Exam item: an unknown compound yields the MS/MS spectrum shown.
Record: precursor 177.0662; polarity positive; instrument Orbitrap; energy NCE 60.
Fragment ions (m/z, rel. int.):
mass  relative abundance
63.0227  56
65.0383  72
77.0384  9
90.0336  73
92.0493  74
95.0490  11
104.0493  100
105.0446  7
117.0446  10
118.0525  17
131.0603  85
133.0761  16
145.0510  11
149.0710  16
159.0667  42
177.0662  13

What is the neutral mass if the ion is [M+H]+? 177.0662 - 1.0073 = 176.0589 Da.
Got 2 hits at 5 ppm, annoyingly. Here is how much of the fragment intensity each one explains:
C9H8N2O2 +2.0 ppm, 91%
C6H9FN2O3 -4.5 ppm, 14%
Peak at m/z 131.0603: consistent with C8H7N2+ from C9H8N2O2, impossible for C6H9FN2O3.
Looks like C9H8N2O2 is the answer: fragments fit, +2.0 ppm, RDBE 7.
My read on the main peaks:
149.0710 C8H9N2O+, loss of carbon monoxide (CO)
133.0761 C8H9N2+, loss of carbon dioxide (CO2)
131.0603 C8H7N2+, loss of formic acid (or H2O + CO) (CH2O2)
118.0525 C7H6N2+, loss of C2H3O2
117.0446 C7H5N2+, loss of C2H4O2
77.0384 C6H5+, loss of C3H4N2O2; phenyl
Product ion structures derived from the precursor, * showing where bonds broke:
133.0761 *c1cccc2ncn(C)c12
131.0603 *c1cccc2ncn(C)c12
118.0525 *c1cccc2ncn(*)c12
117.0446 *c1cccc2ncn(*)c12
Our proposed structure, Cn1cnc2cccc(C(=O)O)c21, matches the formula C9H8N2O2.
